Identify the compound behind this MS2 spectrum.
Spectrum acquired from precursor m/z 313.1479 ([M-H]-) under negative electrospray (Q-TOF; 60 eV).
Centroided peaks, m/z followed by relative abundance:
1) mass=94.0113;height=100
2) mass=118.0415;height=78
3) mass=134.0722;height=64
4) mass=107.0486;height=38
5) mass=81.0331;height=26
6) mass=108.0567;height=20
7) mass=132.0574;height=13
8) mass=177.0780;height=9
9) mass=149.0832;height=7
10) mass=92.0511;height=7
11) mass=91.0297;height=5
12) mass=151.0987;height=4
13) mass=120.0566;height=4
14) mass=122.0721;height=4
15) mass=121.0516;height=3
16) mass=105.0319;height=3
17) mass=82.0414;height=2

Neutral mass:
314.1554
Any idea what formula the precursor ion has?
C14H19F2N4O2-
Major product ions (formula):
134.0722 C7H8N3-; 118.0415 C6H4N3-; 94.0113 C2H2F2NO-
m/z 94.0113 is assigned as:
C2H2F2NO-
Loss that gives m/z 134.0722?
C7H11F2NO2
Best-fit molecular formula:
C14H20F2N4O2
What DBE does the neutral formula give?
6
What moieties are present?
amide; alcohol; piperidine
What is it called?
2,2-difluoro-2-(1-hydroxycyclopentyl)-1-[2-(1H-1,2,4-triazol-3-yl)piperidin-1-yl]ethan-1-one
Inferred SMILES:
C1CCCC1(O)C(F)(F)C(=O)N1CCCCC1c1nc[nH]n1
